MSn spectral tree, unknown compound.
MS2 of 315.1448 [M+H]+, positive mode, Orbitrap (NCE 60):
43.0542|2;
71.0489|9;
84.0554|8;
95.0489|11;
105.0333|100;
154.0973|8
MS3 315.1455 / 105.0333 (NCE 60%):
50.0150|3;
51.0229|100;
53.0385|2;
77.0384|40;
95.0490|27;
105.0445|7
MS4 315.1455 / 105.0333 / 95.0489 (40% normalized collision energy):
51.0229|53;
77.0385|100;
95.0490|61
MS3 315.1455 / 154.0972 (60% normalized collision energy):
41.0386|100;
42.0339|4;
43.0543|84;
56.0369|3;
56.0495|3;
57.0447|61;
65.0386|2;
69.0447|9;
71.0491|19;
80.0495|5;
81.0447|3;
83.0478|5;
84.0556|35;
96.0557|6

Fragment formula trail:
C16H19N4O3+, minus C9H14N4O2 gives C7H5O+
C16H19N4O3+, minus C9H7NO2 gives C7H12N3O+
FORMULA	C16H18N4O3
SMILES	O=C(CNC(=O)c1ccccc1)Nc1cnn(C2CCOC2)c1
